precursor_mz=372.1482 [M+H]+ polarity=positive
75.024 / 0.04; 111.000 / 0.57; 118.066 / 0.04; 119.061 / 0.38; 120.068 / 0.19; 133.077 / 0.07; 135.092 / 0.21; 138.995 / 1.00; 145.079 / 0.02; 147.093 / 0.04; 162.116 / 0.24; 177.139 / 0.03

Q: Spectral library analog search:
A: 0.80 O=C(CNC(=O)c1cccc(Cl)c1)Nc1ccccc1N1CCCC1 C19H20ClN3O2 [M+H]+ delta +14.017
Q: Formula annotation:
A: C20H22ClN3O2
Q: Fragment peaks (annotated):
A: 162.116 C10H14N2+, 138.995 C7H4ClO+, 135.092 C8H11N2+, 133.077 C8H9N2+, 120.068 C7H8N2+, 119.061 C7H7N2+, 111.000 C6H4Cl+, 75.024 C6H3+
Q: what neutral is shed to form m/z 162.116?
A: C10H9ClNO2
Q: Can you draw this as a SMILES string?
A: CC1CN(C)c2ccccc2N(C(=O)CNC(=O)c2cccc(Cl)c2)C1
Q: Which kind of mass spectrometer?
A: Bruker timsTOF Pro 2
Q: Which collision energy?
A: 60 eV
Q: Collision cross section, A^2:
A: 188.1
